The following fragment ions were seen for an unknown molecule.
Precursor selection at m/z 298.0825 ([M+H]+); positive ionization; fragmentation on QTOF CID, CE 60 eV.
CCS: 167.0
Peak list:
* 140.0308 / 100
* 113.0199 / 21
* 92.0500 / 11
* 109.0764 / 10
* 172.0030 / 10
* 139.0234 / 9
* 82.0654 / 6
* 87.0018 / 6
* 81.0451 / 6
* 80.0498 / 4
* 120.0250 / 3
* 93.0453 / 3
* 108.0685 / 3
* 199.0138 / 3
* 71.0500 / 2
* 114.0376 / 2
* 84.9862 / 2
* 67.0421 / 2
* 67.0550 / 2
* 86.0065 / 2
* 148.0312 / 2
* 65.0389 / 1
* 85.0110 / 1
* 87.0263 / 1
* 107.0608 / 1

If [M+H]+ is correct, the neutral compound is 298.0825 - 1.0073 = 297.0752 Da.
Elemental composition C13H13F2N3OS (+1.6 ppm, RDBE 8), picked from 45 formulas within 10 ppm.
Reading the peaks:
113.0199 C6H3F2+, loss of C7H11N3OS
87.0018 C2H3N2S+, loss of C11H11F2NO
82.0654 C5H8N+, loss of C8H6F2N2OS
80.0498 C5H6N+, loss of C8H8F2N2OS
These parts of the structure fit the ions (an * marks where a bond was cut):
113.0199 *c1cc(F)cc(F)c1
87.0018 *c1nsc(*)n1
82.0654 *C1CCN(*)CC1
80.0498 *C1CCN(*)CC1
All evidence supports C13H13F2N3OS with the connectivity OC1CCN(c2nc(-c3cc(F)cc(F)c3)ns2)CC1.
